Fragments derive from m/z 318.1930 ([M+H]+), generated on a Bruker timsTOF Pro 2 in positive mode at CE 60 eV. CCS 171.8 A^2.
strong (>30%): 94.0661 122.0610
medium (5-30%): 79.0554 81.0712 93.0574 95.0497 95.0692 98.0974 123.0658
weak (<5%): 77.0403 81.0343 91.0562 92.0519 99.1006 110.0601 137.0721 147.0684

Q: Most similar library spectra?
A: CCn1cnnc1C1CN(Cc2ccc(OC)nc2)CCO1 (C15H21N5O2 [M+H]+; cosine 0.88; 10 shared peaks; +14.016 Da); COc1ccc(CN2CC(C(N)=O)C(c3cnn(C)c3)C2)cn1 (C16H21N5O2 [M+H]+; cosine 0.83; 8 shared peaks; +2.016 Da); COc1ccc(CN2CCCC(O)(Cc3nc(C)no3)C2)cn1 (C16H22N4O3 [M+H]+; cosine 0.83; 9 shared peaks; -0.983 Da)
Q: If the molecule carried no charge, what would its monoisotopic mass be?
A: 317.1852
Q: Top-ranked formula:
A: C16H23N5O2
Q: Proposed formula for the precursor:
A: C16H24N5O2+
Q: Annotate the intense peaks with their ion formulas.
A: 122.0610 C7H8NO+, 94.0661 C6H8N+, 81.0712 C6H9+
Q: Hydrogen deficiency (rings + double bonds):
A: 8
Q: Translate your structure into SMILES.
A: Cc1ccc(O)c(CNC2CCCCC2n2cc(CO)nn2)n1
